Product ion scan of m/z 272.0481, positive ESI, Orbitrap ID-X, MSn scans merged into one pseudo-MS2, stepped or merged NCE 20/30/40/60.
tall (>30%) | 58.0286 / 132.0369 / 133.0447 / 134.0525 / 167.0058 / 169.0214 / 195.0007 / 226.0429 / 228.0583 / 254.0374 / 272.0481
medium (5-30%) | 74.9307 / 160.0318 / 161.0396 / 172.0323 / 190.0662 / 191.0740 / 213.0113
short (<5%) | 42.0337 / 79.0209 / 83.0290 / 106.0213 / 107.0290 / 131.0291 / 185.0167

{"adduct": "[M+H]+", "neutral_mass": "271.0411", "precursor_ion": "C12H12ClFNO3+", "fragments": "254.0374 C12H10ClFNO2+, 226.0429 C11H10ClFNO+, 195.0007 C10H5ClFO+, 169.0214 C9H7ClF+, 167.0058 C9H5ClF+, 134.0525 C9H7F+, 133.0447 C9H6F+, 58.0286 C2H4NO+", "neutral_losses": "H2O (water) to 254.0374, CH2O2 (formic acid (or H2O + CO)) to 226.0429", "formula": "C12H11ClFNO3", "rdbe": "7", "groups": "carboxylic acid, lactam, benzene ring, aryl fluoride, aryl chloride", "smiles": "CN1C(=O)CC(C(=O)O)C1c1ccc(Cl)c(F)c1"}
